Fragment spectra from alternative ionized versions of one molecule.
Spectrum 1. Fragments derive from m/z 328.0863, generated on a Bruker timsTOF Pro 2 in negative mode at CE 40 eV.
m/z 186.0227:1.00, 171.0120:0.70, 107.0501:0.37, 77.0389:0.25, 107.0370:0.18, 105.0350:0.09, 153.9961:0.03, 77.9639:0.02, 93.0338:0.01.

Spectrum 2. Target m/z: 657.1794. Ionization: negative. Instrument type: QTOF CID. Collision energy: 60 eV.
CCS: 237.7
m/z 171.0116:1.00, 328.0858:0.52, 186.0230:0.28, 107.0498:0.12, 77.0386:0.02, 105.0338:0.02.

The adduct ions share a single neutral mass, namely 329.0936 from 328.0863 as [M-H]-, 329.0933 from 657.1794 as [2M-H]-.
Formula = C14H19NO6S
Fragments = from the [M-H]- precursor, 186.0227 C7H8NO3S-; 171.0120 C7H7O3S-; 107.0501 C7H7O-; 105.0350 C7H5O-; 77.0389 C6H5-
Smiles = c1(OC)ccccc1S(=O)(=O)NC(C(=O)O)C1CCOCC1
Name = 2-(2-methoxybenzenesulfonamido)-2-(oxan-4-yl)acetic acid
